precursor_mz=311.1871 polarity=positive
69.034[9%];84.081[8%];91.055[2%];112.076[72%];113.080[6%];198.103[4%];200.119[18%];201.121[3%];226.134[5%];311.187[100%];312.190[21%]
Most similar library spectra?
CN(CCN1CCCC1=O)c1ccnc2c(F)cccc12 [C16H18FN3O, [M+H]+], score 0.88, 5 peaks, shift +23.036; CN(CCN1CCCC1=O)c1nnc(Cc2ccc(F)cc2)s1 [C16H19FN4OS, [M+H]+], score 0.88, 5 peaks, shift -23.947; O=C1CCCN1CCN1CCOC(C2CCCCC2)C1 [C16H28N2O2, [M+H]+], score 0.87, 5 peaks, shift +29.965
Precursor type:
[M+H]+
Monoisotopic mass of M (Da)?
310.1794
Formula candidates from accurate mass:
C10H24ClFN8 (+0.6 ppm), C18H22N4O (+1.5 ppm), C10H26N6O3S (+3.6 ppm), C11H27N4O4P (+9.1 ppm); 23 CHNOPSFCl formulas within 10 ppm
Which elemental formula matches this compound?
C18H22N4O
Main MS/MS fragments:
226.134 C14H16N3+, 200.119 C12H14N3+, 198.103 C12H12N3+, 112.076 C6H10NO+, 84.081 C5H10N+, 69.034 C4H5O+
Contained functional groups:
lactam; benzene ring; pyrimidine
2D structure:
C(CN1CCCC1=O)N(C)c1ccnc(Cc2ccccc2)n1
Q: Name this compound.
1-{2-[(2-benzylpyrimidin-4-yl)(methyl)amino]ethyl}pyrrolidin-2-one
Instrument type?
Bruker timsTOF Pro 2
Collision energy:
stepped 20/40/60 eV
CCS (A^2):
179.5
